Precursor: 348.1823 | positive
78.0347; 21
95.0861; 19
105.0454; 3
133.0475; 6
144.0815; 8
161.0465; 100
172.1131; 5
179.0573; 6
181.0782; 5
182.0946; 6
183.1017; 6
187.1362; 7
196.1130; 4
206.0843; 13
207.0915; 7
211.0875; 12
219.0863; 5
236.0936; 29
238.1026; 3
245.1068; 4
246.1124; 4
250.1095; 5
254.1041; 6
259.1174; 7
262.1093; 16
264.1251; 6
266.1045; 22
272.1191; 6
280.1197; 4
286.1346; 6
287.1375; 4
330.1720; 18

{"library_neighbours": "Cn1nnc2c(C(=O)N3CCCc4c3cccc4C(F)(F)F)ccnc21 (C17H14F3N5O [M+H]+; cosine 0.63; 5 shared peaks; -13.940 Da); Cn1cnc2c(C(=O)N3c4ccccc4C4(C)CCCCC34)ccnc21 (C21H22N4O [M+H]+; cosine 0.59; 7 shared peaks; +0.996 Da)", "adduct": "[M+H]+", "formula": "C20H21N5O", "smiles": "Cn1nnc2c(C(=O)N3c4ccccc4C4(C)CCCCC34)ccnc21", "instrument": "Bruker timsTOF Pro 2", "collision_energy": "40 eV", "ccs": "183.3"}
